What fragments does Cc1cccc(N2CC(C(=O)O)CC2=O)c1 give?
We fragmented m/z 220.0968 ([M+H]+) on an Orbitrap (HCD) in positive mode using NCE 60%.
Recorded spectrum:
65.038 (3), 91.054 (35), 92.062 (8), 93.069 (13), 95.049 (2), 106.065 (3), 107.073 (3), 109.064 (6), 118.065 (4), 120.080 (100), 131.073 (3), 144.080 (2)
